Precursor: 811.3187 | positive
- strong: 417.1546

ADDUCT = [2M+Na]+
FORMULA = C21H22N4O4
PRECURSOR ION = C42H44N8NaO8+
INSTRUMENT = Bruker timsTOF Pro 2
COLLISION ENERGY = 20 eV
CCS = 250.3
